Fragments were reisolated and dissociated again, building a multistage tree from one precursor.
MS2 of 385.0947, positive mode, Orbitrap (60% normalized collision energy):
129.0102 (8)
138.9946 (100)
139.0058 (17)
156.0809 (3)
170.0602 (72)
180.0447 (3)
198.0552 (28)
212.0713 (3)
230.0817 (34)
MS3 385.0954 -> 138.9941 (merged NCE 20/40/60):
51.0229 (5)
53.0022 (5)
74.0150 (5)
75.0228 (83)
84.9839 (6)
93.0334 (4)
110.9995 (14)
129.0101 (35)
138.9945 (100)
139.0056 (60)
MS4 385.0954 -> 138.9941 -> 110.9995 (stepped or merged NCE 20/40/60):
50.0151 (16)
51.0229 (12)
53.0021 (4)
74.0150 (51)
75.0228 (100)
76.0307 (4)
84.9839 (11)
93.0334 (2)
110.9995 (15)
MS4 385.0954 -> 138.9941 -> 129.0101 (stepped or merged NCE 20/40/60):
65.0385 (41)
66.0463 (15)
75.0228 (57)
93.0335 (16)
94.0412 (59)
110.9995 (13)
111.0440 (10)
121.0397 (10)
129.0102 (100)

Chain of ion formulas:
C20H18ClN2O4+ -(C13H14N2O3)-> C7H4ClO+ -(CO)-> C6H4Cl+
- Adduct: [M+H]+
- Anyone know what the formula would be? C20H17ClN2O4
- Name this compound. Rebamipide methyl ester
- Structure, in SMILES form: COC(=O)C(Cc1cc(=O)[nH]c2ccccc12)NC(=O)c1ccc(Cl)cc1
